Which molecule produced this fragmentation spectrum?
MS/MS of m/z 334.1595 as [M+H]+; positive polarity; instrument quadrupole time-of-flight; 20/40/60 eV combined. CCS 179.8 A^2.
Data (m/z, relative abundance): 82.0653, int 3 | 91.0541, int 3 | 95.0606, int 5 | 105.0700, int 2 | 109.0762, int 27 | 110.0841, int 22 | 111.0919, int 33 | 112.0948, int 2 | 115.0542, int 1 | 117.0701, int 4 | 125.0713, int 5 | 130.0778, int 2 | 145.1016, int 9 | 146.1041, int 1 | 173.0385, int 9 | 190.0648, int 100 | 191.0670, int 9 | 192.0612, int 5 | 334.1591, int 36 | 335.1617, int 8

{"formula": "C17H23N3O2S", "smiles": "Cc1nn(C)c(C)c1S(=O)(=O)NC1CC(C)(C)c2ccccc21"}
